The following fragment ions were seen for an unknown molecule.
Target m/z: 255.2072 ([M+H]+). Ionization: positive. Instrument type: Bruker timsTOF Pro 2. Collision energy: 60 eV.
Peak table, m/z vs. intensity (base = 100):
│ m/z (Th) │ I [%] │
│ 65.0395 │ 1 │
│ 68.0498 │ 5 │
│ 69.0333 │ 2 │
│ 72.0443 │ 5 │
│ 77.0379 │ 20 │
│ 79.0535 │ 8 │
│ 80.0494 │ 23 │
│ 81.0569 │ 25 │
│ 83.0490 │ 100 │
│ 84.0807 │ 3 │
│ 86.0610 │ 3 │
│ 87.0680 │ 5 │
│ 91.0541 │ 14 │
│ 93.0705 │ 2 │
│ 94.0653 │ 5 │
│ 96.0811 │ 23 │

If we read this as [M+H]+, the neutral should be 255.2072 - 1.0073 = 254.1999 Da.
A 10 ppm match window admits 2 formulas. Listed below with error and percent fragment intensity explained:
C14H26N2O2 +1.9 ppm, 86%
C7H23FN8O +8.0 ppm, 14%
Taking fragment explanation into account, C14H26N2O2 ranks highest (+1.9 ppm; RDBE 3).
Product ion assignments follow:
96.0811 C6H10N+, loss of C8H17NO2
83.0490 C5H7O+, loss of C9H20N2O
81.0569 C5H7N+, loss of C9H20NO2
80.0494 C5H6N+, loss of C9H21NO2
77.0379 C6H5+, loss of C8H22N2O2
Thus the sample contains N-ethyl-2,2-dimethyl-3-({2-oxabicyclo[4.2.0]octan-7-yl}amino)propanamide (C14H26N2O2), drawn as CCNC(=O)C(C)(C)CNC1CC2OCCCC12.
